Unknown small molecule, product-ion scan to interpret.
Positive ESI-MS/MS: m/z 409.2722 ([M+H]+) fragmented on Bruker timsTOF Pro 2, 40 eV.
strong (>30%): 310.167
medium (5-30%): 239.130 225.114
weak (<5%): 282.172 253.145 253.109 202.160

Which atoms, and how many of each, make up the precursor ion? C23H33N6O+
Note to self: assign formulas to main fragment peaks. 310.167 C17H20N5O+, 239.130 C14H15N4+, 225.114 C13H13N4+
The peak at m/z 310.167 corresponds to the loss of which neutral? C6H13N
Which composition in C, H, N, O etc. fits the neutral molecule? C23H32N6O
Degree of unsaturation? 11
Groups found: lactam; tertiary amine; aniline nitrogen; benzene ring; piperidine; piperazine; pyrimidine
Structure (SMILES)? CC1CCN(C(CNc2cc(N3CCN(C)C(=O)C3)ncn2)c2ccccc2)CC1
